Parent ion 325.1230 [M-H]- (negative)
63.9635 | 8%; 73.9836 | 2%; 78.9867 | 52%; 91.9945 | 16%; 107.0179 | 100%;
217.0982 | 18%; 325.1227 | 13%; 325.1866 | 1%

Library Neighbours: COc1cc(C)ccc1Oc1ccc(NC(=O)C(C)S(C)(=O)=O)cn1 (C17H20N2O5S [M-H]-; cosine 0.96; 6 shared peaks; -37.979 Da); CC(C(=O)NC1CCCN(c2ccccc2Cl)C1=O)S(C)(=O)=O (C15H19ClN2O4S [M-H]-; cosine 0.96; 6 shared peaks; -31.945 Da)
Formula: C15H22N2O4S
Fragments: 217.0982 C12H13N2O2-, 107.0179 C3H7O2S-, 91.9945 C2H4O2S-, 78.9867 CH3O2S-, 63.9635 O2S-
Smiles: CC(C(=O)NCc1ccnc(OC2CCCC2)c1)S(C)(=O)=O
Instrument: Bruker timsTOF Pro 2
Collision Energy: 20/40/60 eV combined
Ccs: 185.1
